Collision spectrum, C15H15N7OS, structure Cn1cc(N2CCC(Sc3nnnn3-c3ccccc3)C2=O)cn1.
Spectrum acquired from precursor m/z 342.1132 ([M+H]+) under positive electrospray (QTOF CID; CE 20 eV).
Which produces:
large: 164.083 [C8H10N3O+] 168.060 [C7H10N3S+] 197.063. medium: 108.056 [C5H6N3+] 162.067 [C8H8N3O+] 196.055 [C8H10N3OS+] 342.114 [C15H16N7OS+]. small: 151.033 [C7H7N2S+].
